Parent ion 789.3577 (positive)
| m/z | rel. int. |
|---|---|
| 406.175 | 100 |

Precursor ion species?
[2M+Na]+
Formula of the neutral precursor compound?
C21H25N3O4
Peak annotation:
406.175 C21H25N3NaO4+
Number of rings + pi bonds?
11
Instrument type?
Bruker timsTOF Pro 2
CE:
stepped 20/40/60 eV
Collision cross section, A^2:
280.6
